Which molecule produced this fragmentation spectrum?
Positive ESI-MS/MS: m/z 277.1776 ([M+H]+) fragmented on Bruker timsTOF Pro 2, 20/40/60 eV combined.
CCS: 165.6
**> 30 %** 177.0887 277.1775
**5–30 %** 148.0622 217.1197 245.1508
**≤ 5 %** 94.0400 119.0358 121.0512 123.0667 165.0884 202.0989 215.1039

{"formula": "C13H20N6O", "smiles": "COCC1(C)CCN(c2nc(N)nc3c2cnn3C)C1"}
